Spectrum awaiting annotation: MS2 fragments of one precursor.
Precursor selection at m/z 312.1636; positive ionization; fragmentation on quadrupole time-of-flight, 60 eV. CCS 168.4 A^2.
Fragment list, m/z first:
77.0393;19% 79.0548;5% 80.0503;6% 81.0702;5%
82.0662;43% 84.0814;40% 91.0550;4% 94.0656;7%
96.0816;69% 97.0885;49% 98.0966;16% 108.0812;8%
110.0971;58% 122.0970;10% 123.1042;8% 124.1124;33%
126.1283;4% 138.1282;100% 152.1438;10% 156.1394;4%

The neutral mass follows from [M+H]+ as 312.1636 - 1.0073 = 311.1563 Da.
Taking C16H25NO3S from the 23 candidates at 10 ppm (+2.6 ppm error, RDBE 5).
With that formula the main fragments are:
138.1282 C9H16N+, loss of C7H10O3S
110.0971 C7H12N+, loss of C9H14O3S
97.0885 C6H11N+, loss of C10H15O3S
96.0816 C6H10N+, loss of C10H16O3S
82.0662 C5H8N+, loss of C11H18O3S
Putative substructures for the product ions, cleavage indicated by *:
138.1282 *CN1CCCCC1C(*)CC
110.0971 *CCN1CCCCC1*
97.0885 *CN1CCCCC1*
96.0816 *CN1CCCCC1*
What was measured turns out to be CCC(O)C1CCCCN1CCS(=O)(=O)c1ccccc1, i.e. C16H25NO3S.
